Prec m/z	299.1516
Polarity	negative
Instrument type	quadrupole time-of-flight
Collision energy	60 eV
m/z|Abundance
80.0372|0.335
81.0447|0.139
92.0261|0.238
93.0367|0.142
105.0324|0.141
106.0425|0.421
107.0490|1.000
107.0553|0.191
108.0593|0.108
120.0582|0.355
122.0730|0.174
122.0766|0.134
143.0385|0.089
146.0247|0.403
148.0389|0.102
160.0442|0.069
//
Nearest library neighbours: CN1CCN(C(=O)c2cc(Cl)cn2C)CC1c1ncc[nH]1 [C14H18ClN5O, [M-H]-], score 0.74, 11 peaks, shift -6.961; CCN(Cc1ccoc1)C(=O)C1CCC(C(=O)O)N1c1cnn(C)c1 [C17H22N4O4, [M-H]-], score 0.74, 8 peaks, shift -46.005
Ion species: [M-H]-
What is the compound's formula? C16H20N4O2
What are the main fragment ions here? 146.0247 C8H4NO2-; 122.0730 C6H8N3-; 120.0582 C6H6N3-; 107.0490 C7H7O-; 106.0425 C5H4N3-; 92.0261 C4H2N3-; 81.0447 C4H5N2-; 80.0372 C4H4N2-
From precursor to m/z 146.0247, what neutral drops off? C8H15N3
In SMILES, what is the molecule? c1(C2CN(C(=O)c3cccc(OC)c3)CCN2C)ncc[nH]1
